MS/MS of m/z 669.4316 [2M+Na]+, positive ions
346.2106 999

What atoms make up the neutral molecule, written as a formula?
C17H29N3O3
Instrument:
Bruker timsTOF Pro 2
CE:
stepped 20/40/60 eV
CCS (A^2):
269.0
